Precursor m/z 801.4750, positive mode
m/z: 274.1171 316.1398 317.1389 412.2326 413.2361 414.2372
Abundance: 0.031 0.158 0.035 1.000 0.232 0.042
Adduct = [2M+Na]+
Formula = C20H31N5O3
Precursor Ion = C40H62N10NaO6+
Smiles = NC(=O)NC1(C(=O)N2CCCC(Cc3nc(C4CCCCCC4)no3)C2)CC1
Instrument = Bruker timsTOF Pro 2
Collision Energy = 60 eV
Ccs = 293.8
